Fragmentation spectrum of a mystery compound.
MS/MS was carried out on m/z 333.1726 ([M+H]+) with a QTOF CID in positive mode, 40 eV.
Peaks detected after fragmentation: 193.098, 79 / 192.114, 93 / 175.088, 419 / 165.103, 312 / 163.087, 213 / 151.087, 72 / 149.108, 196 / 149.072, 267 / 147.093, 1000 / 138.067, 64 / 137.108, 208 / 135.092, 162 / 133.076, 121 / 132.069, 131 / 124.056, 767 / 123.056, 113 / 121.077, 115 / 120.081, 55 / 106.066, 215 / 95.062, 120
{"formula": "C17H21FN4O2", "smiles": "CC(NC(=O)c1cn(C)nc1C1CCOCC1)c1cncc(F)c1"}
